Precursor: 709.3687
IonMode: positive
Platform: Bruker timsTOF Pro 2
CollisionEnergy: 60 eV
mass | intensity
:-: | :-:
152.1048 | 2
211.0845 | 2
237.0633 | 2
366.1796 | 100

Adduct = [2M+Na]+
Formula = C19H25N3O3
Fragments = 366.1796 C19H25N3NaO3+
Smiles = Cc1ccc(-c2nc(CNC(=O)NCCC3CCCCO3)co2)cc1
